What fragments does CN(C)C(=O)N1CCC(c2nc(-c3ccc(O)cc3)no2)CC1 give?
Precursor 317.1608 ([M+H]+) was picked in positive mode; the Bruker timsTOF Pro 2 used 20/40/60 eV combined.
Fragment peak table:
mz         I          Ion
--------------------------------
161.0355   999        C8H5N2O2+
272.1035   644        C14H14N3O3+
133.0402   484        C7H5N2O+
317.1623   145        C16H21N4O3+
244.1087   91         C13H14N3O2+
72.0448    69         C3H6NO+
183.1133   47
93.0339    28         C6H5O+
